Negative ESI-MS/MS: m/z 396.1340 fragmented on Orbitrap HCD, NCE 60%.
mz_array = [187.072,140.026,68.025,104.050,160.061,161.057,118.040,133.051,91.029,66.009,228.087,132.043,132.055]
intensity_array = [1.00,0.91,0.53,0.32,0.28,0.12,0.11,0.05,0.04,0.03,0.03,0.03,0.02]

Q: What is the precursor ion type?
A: [M-H]-
Q: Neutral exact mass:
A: 397.1418
Q: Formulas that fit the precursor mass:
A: C19H20ClN7O (-1.3 ppm), C15H27NO9S (+1.6 ppm), C16H29ClFN3OS2 (-3.0 ppm), C12H24F5N5S2 (+4.9 ppm); 67 CHNOPSFCl formulas within 5 ppm
Q: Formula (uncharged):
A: C19H20ClN7O
Q: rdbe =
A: 13
Q: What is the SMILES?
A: Cc1ccc(NC(=O)C2CCCN(c3ccc(-n4cncn4)nn3)C2)c(Cl)c1
